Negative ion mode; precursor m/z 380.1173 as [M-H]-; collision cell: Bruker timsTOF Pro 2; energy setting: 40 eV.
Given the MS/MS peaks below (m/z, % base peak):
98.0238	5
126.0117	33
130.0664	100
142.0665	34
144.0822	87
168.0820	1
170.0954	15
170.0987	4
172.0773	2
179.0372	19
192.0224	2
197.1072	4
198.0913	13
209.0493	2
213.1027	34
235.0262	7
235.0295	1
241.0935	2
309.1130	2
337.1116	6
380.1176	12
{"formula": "C21H20ClN3O2", "groups": "amide; lactam; benzene ring; indole; aryl chloride", "smiles": "Cc1ccc2c(CC(=O)NC3CCN(c4ccc(Cl)cc4)C3=O)c[nH]c2c1"}
